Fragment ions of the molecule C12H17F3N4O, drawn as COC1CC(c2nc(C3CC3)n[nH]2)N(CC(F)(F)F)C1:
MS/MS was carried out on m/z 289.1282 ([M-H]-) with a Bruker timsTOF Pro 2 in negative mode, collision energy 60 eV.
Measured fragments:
over 30%: 91.028	116.037	129.033	134.072	156.044	160.089. 5 to 30%: 103.029	104.038	115.029	118.040	119.024	121.064	128.026	132.057	133.051	135.035	148.089	158.072	173.083	195.068.
CCS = 178.1
